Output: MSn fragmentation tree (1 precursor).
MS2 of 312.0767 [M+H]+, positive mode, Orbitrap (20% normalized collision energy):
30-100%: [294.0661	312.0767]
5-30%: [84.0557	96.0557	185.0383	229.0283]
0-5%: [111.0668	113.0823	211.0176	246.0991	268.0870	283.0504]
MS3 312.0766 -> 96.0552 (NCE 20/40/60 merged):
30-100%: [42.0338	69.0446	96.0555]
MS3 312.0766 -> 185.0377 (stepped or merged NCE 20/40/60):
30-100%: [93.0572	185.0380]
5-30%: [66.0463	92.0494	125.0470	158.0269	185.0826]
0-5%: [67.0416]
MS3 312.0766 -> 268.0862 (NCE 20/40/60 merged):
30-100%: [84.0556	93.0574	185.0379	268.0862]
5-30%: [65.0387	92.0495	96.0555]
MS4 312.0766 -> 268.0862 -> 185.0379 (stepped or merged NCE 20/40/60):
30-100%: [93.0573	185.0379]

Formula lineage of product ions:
C11H14N5O4S+ -(C7H8N2O4S)-> C4H6N3+
C11H14N5O4S+ -(C4H5N3O2)-> C7H9N2O2S+
C11H14N5O4S+ -(CO2)-> C10H14N5O2S+ -(C3H5N3)-> C7H9N2O2S+
- Give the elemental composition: C11H13N5O4S
- Annotated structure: Cc1ncc(S(=O)(=O)NCc2nncn2C)cc1C(=O)O
